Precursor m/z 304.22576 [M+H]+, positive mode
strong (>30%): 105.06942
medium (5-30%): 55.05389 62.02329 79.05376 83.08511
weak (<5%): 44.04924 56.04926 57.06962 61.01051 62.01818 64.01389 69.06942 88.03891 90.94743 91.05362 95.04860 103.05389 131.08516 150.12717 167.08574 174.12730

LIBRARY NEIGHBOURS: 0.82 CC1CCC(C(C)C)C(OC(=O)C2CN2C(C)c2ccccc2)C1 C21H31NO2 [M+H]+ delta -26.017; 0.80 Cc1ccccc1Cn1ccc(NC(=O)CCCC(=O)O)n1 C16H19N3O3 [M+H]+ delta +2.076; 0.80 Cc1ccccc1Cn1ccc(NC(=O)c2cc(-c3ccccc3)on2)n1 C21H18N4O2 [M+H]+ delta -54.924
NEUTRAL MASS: 303.2198
FORMULA: C19H29NO2
SMILES: CC1CCC(C(C)C)C(OC(=O)NC(C)c2ccccc2)C1
INSTRUMENT: Orbitrap ID-X
COLLISION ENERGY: 60% (normalized)
